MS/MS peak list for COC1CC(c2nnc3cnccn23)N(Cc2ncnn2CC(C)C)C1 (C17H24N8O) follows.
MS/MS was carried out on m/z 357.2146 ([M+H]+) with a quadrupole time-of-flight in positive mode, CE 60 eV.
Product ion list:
idx | MZ | I | label
:-: | :-: | :-: | :-:
1 | 68.049 | 0.047 | C4H6N+
2 | 70.040 | 0.098 | C2H4N3+
3 | 80.050 | 1.000 | C5H6N+
4 | 82.040 | 0.178 | C3H4N3+
5 | 112.076 | 0.068 | C6H10NO+
6 | 147.067 | 0.083 | C7H7N4+
7 | 149.083 | 0.367 | C7H9N4+
8 | 171.067 | 0.083 | C9H7N4+
CCS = 187.9
